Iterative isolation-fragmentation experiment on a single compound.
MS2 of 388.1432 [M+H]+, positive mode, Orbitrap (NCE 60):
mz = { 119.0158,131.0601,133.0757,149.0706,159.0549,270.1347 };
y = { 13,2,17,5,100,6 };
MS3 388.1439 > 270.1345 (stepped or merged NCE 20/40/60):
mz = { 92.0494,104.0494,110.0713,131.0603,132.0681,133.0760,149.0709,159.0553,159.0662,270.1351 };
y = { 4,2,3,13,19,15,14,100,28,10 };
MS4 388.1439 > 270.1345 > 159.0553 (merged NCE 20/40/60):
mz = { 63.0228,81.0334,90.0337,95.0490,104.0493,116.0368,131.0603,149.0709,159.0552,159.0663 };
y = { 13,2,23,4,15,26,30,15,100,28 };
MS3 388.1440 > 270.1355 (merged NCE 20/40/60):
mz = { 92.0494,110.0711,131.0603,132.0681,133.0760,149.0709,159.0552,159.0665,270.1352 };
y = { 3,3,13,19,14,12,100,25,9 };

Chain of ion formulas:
C18H22N5O3S+ -(C4H6O2S)-> C14H16N5O+ -(C5H9N3)-> C9H7N2O+
Predicted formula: C18H21N5O3S. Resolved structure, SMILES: Cc1nn(C2CCS(=O)(=O)C2)c(C)c1NC(=O)c1ccc2c(c1)ncn2C.
